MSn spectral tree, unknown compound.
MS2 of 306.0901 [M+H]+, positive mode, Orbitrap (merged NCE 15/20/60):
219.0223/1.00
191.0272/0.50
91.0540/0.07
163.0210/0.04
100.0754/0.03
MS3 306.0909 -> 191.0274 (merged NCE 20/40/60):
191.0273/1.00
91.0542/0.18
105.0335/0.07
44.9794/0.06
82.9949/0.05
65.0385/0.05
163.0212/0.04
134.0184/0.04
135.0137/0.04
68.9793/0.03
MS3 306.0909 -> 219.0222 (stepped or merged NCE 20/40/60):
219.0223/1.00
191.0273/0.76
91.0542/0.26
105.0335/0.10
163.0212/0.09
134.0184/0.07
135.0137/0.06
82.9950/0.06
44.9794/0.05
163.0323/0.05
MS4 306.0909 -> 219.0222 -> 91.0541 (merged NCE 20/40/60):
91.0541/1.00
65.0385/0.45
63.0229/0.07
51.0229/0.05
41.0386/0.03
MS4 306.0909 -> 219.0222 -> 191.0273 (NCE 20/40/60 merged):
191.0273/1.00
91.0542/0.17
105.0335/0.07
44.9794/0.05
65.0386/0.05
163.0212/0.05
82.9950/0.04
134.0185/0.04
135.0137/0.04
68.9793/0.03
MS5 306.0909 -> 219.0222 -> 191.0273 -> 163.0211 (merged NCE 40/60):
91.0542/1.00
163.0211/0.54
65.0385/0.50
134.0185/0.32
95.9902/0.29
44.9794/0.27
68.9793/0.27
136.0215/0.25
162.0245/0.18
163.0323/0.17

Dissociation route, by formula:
C14H16N3O3S+ -(C5H9NO2)-> C9H7N2OS+
C14H16N3O3S+ -(C4H9NO)-> C10H7N2O2S+ -(CO)-> C9H7N2OS+ -(N2)-> C9H7OS+
State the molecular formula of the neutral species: C14H15N3O3S
Top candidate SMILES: c1ccoc1-c1ccc(SCC(=O)N2CCOCC2)nn1
